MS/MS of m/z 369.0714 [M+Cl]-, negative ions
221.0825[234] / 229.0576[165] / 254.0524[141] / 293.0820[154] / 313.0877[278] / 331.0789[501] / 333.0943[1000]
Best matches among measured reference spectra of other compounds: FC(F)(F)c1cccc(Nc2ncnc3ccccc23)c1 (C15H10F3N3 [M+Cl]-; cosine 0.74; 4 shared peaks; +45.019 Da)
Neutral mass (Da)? 334.1030
Possible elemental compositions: C10H18ClF3N4O3 (+0.1 ppm), C14H21ClFN2O2P (+2.0 ppm), C8H14F4N6O4 (+2.2 ppm), C19H12F2N4 (-3.0 ppm), C13H26Cl2FO2P (-3.4 ppm); 41 CHNOPSFCl formulas within 5 ppm
Which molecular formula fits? C19H12F2N4
Write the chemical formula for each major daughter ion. 333.0943 C19H11F2N4-; 313.0877 C19H10FN4-; 221.0825 C13H9N4-
Class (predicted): Pyrimidines and pyrimidine derivatives
Which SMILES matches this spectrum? Fc1ccc(Nc2nc(-c3ccncc3)nc3ccccc23)cc1F
Instrument: Orbitrap ID-X
Collision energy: NCE 60%
